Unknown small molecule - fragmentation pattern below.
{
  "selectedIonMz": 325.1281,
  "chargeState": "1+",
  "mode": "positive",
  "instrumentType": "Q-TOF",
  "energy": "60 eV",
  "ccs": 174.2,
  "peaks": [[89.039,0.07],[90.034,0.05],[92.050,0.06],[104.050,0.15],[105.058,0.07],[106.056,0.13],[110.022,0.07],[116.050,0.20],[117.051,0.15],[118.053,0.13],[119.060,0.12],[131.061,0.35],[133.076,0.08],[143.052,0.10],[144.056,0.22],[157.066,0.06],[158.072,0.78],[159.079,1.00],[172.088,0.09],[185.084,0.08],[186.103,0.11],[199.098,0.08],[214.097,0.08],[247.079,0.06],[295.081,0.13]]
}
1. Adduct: [M+H]+
2. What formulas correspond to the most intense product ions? 295.081 C13H10F3N4O+, 158.072 C9H8N3+, 144.056 C8H6N3+, 119.060 C7H7N2+, 118.053 C7H6N2+
3. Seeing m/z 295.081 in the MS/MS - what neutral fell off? C2H6
4. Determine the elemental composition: C15H15F3N4O
5. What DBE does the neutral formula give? 9
6. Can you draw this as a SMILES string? CN(C(=O)c1cncc(-c2cnn(C)c2)c1)C1(C(F)(F)F)CC1
